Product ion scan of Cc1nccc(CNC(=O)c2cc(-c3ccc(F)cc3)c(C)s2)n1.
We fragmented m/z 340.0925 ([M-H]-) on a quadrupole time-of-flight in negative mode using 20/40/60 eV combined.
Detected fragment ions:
[120.056, 0.05](C6H6N3-) [148.052, 0.69](C7H6N3O-) [159.062, 0.17] [171.027, 0.05](C11H7S-) [189.018, 0.07](C11H6FS-) [190.026, 0.37](C11H7FS-) [191.034, 1.00](C11H8FS-) [340.093, 0.16](C18H15FN3OS-)
CCS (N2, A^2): 190.3
